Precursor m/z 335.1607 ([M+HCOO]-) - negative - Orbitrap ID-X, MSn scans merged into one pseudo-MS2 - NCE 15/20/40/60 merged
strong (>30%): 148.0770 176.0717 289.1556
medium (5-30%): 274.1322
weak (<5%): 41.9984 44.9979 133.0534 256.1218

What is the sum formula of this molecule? C16H22N2O3. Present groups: amide, lactam, methoxy, benzene ring. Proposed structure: COc1cc(C)c(NC(=O)C2CCCC(=O)N2)c(C)c1C.
